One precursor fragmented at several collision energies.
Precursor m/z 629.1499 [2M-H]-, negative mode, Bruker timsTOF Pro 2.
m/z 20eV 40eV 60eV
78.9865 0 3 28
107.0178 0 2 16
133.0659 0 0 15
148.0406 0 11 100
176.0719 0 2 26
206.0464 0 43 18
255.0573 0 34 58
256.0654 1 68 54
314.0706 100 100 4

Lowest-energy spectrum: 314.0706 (C13H16NO6S-) on top. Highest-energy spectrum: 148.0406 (C8H6NO2-) on top.
Annotated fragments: 314.0706 C13H16NO6S-; 256.0654 C11H14NO4S-; 206.0464 C10H8NO4-; 176.0719 C10H10NO2-; 148.0406 C8H6NO2-; 133.0659 C9H9O-; 107.0178 C3H7O2S-; 78.9865 CH3O2S-. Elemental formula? C13H17NO6S. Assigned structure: Cc1cc(OCC(=O)O)ccc1NC(=O)C(C)S(C)(=O)=O. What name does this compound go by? 2-[4-(2-methanesulfonylpropanamido)-3-methylphenoxy]acetic acid.
